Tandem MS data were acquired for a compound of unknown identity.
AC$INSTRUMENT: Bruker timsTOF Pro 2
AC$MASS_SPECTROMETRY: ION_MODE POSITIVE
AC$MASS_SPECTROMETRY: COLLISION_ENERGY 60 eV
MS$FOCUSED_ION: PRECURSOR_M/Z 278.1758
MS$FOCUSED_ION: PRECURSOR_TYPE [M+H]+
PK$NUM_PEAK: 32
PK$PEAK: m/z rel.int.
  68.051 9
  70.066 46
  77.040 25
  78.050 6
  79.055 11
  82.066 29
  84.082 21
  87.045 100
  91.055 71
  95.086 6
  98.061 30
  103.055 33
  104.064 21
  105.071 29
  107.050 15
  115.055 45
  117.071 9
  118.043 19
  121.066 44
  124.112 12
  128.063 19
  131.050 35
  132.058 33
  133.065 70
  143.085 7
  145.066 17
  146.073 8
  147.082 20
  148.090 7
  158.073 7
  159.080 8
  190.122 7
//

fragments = 133.065 C9H9O+; 91.055 C7H7+; 87.045 C4H7O2+
diagnostic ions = 91.055 = benzyl/tropylium
formula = C16H23NO3
rdbe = 6
smiles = COc1ccc(C2CCN(CCCC(=O)O)CC2)cc1
name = 4-[4-(4-methoxyphenyl)piperidin-1-yl]butanoic acid
